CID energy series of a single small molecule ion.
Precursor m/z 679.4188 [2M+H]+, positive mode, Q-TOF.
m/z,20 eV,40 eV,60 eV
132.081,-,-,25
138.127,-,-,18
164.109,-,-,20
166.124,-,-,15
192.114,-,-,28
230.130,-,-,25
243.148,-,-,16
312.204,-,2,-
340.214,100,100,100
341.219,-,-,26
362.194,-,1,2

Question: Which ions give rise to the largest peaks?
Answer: 340.214 C19H26N5O+; 230.130 C13H16N3O+; 192.114 C10H14N3O+; 132.081 C9H10N+
Question: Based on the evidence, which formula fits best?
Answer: C19H25N5O
Question: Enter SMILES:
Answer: Cc1c(C(=O)N2CCCC2c2cccnc2)nnn1CC1CCCC1
